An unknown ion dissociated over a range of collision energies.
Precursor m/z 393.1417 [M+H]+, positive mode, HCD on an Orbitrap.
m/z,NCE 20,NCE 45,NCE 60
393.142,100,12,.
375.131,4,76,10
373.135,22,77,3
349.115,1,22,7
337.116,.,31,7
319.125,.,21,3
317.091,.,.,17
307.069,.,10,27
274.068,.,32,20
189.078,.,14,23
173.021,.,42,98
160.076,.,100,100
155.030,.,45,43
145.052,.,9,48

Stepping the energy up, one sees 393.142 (C20H20F3N2O3+) lose its lead to 160.076 (C10H10NO+).
Q: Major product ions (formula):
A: 375.131 C20H18F3N2O2+; 373.135 C20H19F2N2O3+; 349.115 C18H16F3N2O2+; 337.116 C17H16F3N2O2+; 319.125 C17H17F2N2O2+; 317.091 C17H12F3N2O+; 307.069 C15H10F3N2O2+; 274.068 C15H10F2NO2+
Q: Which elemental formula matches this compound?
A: C20H19F3N2O3
Q: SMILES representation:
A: c1cc(NC(=O)c2cccc(C(F)(F)F)c2)cc(N2CCCCC2=O)c1OC
